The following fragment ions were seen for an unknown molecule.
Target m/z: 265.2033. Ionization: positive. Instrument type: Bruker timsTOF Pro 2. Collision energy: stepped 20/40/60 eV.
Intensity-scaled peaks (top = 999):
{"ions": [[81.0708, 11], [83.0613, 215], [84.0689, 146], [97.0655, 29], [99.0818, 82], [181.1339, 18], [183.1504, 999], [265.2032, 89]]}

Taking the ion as [M+H]+, the neutral mass is 265.2033 - 1.0073 = 264.1960 Da.
Neutral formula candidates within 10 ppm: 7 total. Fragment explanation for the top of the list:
C11H25FN4O2 -0.5 ppm, 15%
C12H29N2O2P -2.4 ppm, 15%
C14H24N4O +3.8 ppm, 100%
C7H21FN10 +9.7 ppm, 26%
Note: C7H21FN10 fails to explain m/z 183.1504, but C14H24N4O accounts for it as C10H19N2O+.
Formula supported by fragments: C14H24N4O, +3.8 ppm, RDBE 5.
Explaining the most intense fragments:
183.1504 C10H19N2O+, loss of C4H6N2
99.0818 C6H11O+, loss of C8H14N4
84.0689 C4H8N2+, loss of C10H17N2O
83.0613 C4H7N2+, loss of C10H18N2O
Correct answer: Cn1ccnc1C1CNCCN1CC1CCOCC1 with formula C14H24N4O
